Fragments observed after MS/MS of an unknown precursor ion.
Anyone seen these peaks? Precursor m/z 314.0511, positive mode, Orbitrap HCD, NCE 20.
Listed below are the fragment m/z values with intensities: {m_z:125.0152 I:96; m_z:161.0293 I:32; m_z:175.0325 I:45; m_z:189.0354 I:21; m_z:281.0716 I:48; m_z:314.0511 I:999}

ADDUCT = [M+H]+
NEUTRAL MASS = 313.0440
PRECURSOR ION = C16H13ClN3S+
FRAGMENTS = 125.0152 C7H6Cl+
DIAGNOSTIC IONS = 125.0152 = chlorobenzyl
FORMULA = C16H12ClN3S
RDBE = 12
GROUPS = thioether; benzene ring; pyridine; aryl chloride
SMILES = Clc1ccc(CSc2ccc(-c3ccccn3)nn2)cc1
